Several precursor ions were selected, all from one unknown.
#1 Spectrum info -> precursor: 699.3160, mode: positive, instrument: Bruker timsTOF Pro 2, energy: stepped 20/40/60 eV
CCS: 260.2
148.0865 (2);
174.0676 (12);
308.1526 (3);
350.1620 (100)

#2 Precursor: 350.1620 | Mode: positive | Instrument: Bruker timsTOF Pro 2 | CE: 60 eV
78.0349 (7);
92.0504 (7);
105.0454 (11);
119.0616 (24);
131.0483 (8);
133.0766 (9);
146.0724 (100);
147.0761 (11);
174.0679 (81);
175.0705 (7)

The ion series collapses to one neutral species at 349.1544 from 699.3160 as [2M+H]+, 349.1547 from 350.1620 as [M+H]+.
formula: C19H19N5O2
fragments: from the [2M+H]+ precursor, 350.1620 C19H20N5O2+, 174.0676 C9H8N3O+
smiles: CC(=O)N1CCc2cc(NC(=O)c3cnc4c(c3)c(C)nn4C)ccc21
